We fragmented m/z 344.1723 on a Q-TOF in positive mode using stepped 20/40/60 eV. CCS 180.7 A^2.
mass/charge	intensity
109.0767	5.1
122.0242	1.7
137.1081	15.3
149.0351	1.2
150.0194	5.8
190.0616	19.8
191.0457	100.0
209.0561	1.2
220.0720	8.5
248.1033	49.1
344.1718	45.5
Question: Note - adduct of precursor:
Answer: [M+H]+
Question: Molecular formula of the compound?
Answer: C17H21N5O3
Question: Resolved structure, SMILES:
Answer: C(CCNC(=O)c1c(C)oc2ncn(C)c(=O)c12)n1nc(C)cc1C
